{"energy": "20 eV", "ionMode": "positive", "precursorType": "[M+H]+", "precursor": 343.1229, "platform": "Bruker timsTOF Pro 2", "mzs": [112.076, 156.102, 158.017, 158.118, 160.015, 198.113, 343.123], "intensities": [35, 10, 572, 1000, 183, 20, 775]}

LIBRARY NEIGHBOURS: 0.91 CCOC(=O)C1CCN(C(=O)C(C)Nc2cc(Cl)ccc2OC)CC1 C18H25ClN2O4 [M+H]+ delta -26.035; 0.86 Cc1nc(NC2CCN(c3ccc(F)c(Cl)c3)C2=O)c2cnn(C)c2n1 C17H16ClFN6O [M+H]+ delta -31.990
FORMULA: C16H20ClFN2O3
FRAGMENTS: 158.118 C8H16NO2+; 158.017 C7H6ClFN+; 112.076 C6H10NO+
NAME: ethyl 1-{2-[(2-chloro-6-fluorophenyl)amino]acetyl}piperidine-4-carboxylate
SMILES: CCOC(=O)C1CCN(C(=O)CNc2c(F)cccc2Cl)CC1
